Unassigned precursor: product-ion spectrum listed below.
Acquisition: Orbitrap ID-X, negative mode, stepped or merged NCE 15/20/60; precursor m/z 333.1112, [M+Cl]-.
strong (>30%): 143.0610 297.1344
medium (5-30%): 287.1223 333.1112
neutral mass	298.1430
precursor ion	C16H18ClN4O2-
fragments	297.1344 C16H17N4O2-; 143.0610 C9H7N2-
neutral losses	ClH (hydrogen chloride) to 297.1344
formula	C16H18N4O2
rdbe	10
class	Carboxylic acids and derivatives / Amino acids, peptides, and analogues
groups	amide, urea, benzene ring, pyridine, pyrrolidine
smiles	O=C(NCC(=O)N1CCCC1)Nc1ccc2cnccc2c1
